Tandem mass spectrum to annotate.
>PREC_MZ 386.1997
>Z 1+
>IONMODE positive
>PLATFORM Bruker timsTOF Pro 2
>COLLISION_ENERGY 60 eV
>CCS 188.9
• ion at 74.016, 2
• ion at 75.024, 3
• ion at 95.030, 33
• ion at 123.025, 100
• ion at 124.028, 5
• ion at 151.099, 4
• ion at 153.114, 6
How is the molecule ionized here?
[M+H]+
Which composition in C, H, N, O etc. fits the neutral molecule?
C20H24FN5O2
Report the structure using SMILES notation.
O=C(c1ccc(F)cc1)N1CCCC(C(=O)N2CCC(c3nnc[nH]3)CC2)C1
Exam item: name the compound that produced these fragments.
1-[1-(4-fluorobenzoyl)piperidine-3-carbonyl]-4-(4H-1,2,4-triazol-3-yl)piperidine
